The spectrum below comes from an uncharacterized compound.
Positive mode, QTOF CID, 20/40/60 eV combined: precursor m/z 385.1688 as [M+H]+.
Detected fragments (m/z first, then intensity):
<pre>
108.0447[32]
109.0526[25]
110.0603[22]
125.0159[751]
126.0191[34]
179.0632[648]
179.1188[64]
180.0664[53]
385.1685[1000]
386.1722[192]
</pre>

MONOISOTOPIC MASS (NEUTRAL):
384.1605
Formula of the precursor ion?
C22H26ClN2O2+
Any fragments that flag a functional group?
125.0159 = chlorobenzyl
Identify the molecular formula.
C22H25ClN2O2
Structure, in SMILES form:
O=C(N1CCC(OCc2ccncc2)C1)C1(c2cccc(Cl)c2)CCCC1
